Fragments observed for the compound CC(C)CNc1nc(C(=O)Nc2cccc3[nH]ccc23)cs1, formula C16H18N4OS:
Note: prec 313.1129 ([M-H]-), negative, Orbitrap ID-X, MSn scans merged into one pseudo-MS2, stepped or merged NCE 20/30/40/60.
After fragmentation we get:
41.9982 : 29 "CNO-"
56.9797 : 5
57.9754 : 8
114.0345 : 8 "C8H4N-"
143.0608 : 6 "C9H7N2-"
157.0399 : 100 "C9H5N2O-"
182.0476 : 24
198.0662 : 43
214.0431 : 7 "C11H8N3S-"
215.0274 : 40
256.0408 : 6 "C12H8N4OS-"
313.1106 : 30 "C16H17N4OS-"
